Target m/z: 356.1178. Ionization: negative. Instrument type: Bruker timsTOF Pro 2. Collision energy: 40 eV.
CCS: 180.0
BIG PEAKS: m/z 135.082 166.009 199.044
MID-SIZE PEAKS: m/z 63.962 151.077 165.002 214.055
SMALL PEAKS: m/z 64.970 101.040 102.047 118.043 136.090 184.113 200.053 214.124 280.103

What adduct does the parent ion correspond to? [M-H]-. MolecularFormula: C16H23NO6S. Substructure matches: carboxylic acid, methoxy, sulfonamide, benzene ring, pyrrolidine. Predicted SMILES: c1cc(S(=O)(=O)N2CCCC2(COC)C(=O)O)ccc1CCOC.
